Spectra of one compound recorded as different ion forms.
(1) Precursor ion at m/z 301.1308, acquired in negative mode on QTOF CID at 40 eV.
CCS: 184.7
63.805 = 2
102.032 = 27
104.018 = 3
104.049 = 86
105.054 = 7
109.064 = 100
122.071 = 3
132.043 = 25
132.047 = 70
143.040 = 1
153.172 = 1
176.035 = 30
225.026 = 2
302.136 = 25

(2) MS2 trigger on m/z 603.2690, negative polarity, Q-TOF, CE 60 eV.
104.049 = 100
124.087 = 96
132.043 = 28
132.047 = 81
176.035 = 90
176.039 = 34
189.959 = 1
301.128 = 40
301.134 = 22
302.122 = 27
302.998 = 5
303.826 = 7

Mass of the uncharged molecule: 302.1381 from 301.1308 as [M-H]-, 302.1381 from 603.2690 as [2M-H]-.
FORMULA	C15H18N4O3
FRAGMENTS	from the [2M-H]- precursor, 176.035 C9H6NO3-, 132.047 C8H6NO-, 124.087 C6H10N3-, 104.049 C7H6N-
NAME	3-({[(1,3,5-trimethyl-1H-pyrazol-4-yl)carbamoyl]amino}methyl)benzoic acid
SMILES	Cc1nn(C)c(C)c1NC(=O)NCc1cccc(C(=O)O)c1
